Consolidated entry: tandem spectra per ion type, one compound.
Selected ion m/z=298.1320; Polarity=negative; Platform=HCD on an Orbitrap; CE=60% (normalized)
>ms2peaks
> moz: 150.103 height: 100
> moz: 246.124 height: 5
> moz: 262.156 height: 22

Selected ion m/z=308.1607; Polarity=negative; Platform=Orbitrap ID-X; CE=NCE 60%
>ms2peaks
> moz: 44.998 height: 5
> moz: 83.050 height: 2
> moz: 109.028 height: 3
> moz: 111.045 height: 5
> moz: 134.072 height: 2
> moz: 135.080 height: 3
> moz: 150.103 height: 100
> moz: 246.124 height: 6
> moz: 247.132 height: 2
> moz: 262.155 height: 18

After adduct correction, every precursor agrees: 263.1626 from 298.1320 as [M+Cl]-, 263.1625 from 308.1607 as [M+HCOO]-.
formula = C14H21N3O2
fragments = from the [M+Cl]- precursor, 262.156 C14H20N3O2-, 246.124 C13H16N3O2-, 150.103 C8H12N3-
smiles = c1nc(C(C)(C)C)ncc1NC(=O)C1CCOCC1
